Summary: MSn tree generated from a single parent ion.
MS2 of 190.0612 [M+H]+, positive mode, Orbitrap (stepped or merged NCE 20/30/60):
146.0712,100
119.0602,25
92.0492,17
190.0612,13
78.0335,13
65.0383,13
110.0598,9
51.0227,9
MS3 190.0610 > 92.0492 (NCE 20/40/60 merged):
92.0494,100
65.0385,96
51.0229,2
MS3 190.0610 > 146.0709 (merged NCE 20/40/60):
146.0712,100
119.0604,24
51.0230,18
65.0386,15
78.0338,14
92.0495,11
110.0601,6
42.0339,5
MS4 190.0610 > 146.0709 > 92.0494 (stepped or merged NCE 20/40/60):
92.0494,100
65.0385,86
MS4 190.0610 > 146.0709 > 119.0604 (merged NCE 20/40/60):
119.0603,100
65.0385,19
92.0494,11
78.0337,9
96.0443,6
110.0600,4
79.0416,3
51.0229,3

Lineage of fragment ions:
C9H8N3O2+ -(CO2)-> C8H8N3+ -(C2H2N2)-> C6H6N+
C9H8N3O2+ -(CO2)-> C8H8N3+ -(CHN)-> C7H7N2+
- Which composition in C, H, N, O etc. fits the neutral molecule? C9H7N3O2
- Candidate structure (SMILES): O=C(O)c1ccc(-n2ccnc2)cn1
- Compound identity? 5-(1H-Imidazol-1-yl)picolinic acid
